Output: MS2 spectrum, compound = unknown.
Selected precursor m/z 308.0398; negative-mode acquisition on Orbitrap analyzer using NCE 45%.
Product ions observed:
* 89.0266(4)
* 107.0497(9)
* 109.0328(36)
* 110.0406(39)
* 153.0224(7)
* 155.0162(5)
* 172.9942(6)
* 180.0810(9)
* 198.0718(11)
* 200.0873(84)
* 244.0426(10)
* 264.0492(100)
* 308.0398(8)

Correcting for [M-H]-, the parent compound comes out at 308.0398 + 1.0073 = 309.0471 Da.
For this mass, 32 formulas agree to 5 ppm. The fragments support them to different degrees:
C14H12FNO4S -0.1 ppm, 100%
C10H17ClN3O2PS +1.0 ppm, 100%
C7H18ClFN3O3PS -2.7 ppm, 79%
Rather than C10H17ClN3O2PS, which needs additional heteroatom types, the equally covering C14H12FNO4S is selected (-0.1 ppm, RDBE 9).
Product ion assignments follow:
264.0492 C13H11FNO2S-, loss of carbon dioxide (CO2)
155.0162 C7H7O2S-, loss of C7H4FNO2
110.0406 C6H5FN-, loss of C8H6O4S
89.0266 C6H3N-, loss of C8H8FO4S
Candidate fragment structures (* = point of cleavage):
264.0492 *c1ccc(NS(=O)(=O)c2cccc(C)c2)cc1F
155.0162 *S(=O)(=O)c1cccc(C)c1
110.0406 *Nc1ccc(*)c(F)c1
This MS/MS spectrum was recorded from Cc1cccc(S(=O)(=O)Nc2ccc(C(=O)O)c(F)c2)c1, which has the formula C14H12FNO4S.
